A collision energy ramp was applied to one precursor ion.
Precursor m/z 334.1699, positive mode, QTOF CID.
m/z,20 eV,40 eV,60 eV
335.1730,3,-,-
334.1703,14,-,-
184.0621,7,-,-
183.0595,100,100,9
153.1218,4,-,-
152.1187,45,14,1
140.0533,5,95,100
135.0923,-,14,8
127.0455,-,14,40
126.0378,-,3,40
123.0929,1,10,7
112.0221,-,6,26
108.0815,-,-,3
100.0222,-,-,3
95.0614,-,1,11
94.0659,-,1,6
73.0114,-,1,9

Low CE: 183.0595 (C8H11N2OS+) most intense. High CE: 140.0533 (C7H10NS+) most intense.
1. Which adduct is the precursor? [M+H]+
2. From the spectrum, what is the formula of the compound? C16H23N5OS
3. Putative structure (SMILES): Cc1csc(C(C)CNC(=O)N2CCC(c3cnn(C)c3)C2)n1
4. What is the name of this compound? N-[2-(4-methyl-1,3-thiazol-2-yl)propyl]-3-(1-methyl-1H-pyrazol-4-yl)pyrrolidine-1-carboxamide
